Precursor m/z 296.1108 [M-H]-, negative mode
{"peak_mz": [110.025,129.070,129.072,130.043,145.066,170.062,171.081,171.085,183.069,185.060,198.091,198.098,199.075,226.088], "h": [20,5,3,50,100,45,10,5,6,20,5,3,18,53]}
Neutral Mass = 297.1176
Candidate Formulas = C15H17F2NO3 (+1.4 ppm), C13H19F4NS (+2.2 ppm), C9H18F2N5O2P (+4.9 ppm), C10H20FN3O4S (+7.5 ppm), C9H20ClN5O4 (-7.8 ppm); 28 CHNOPSFCl formulas within 10 ppm
Formula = C15H17F2NO3
Groups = amide, alcohol, benzene ring, furan
Smiles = CCc1ccc2occ(C(=O)NC(CCO)C(F)F)c2c1
Instrument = Bruker timsTOF Pro 2
Collision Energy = 40 eV
Ccs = 167.6
